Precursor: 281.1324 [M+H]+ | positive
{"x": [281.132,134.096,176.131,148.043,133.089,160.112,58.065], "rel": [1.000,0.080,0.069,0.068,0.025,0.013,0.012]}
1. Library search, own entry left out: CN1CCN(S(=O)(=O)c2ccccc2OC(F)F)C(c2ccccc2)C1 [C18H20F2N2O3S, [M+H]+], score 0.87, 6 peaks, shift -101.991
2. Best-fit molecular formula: C14H20N2O2S
3. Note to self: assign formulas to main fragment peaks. 176.131 C11H16N2+; 148.043 C5H10NO2S+; 134.096 C9H12N+
4. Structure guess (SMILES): c1(C2CN(C)CCN2S(=O)(=O)C2CC2)ccccc1
5. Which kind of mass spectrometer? Orbitrap ID-X
6. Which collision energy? NCE 20
